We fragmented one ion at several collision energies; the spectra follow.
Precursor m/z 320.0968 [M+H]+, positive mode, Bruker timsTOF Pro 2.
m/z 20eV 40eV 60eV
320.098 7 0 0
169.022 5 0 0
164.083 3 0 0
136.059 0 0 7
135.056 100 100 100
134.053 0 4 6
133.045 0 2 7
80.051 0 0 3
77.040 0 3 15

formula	C16H15ClFN3O
smiles	C1(NC(=O)c2n[nH]c3c2CCC3)CC1c1ccc(Cl)c(F)c1
